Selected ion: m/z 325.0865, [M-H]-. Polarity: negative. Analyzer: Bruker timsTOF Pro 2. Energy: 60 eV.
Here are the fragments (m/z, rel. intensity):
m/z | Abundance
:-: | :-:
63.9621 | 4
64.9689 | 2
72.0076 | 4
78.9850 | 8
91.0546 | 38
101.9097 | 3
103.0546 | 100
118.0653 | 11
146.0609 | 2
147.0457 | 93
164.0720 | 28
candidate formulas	C14H18N2O5S (+0.4 ppm), C14H24ClFOS2 (-1.0 ppm), C11H16F6O4 (-4.6 ppm); 80 CHNOPSFCl formulas within 10 ppm
formula	C14H18N2O5S
smiles	O=C(O)C(Cc1ccccc1)NC(=O)N1CCS(=O)(=O)CC1
